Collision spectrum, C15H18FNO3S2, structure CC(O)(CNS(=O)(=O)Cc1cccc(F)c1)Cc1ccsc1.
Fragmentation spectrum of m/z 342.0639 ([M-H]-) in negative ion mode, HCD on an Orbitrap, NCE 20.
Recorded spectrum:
m/e:
63.962 109.046 173.007 188.018 244.044 342.064
RA:
5 2 14 10 31 100
ann:
[O2S-] [C7H6F-] - - - [C15H17FNO3S2-]
